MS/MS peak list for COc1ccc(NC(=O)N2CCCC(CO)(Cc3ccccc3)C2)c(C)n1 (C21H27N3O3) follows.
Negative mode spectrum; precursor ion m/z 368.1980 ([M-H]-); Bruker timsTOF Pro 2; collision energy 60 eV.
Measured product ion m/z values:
77.0401 3 (C6H5-) | 83.0527 7 (C5H7O-) | 91.0555 8 (C7H7-) | 112.0783 3 (C6H10NO-)
121.0403 12 (C6H5N2O-) | 122.0495 72 (C6H6N2O-) | 133.0417 2 (C7H5N2O-) | 134.0610 4 (C8H8NO-)
148.0293 78 (C7H4N2O2-) | 149.0357 100 (C7H5N2O2-) | 149.0418 15 | 159.0810 4 (C11H11O-)
Collision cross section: 195.3
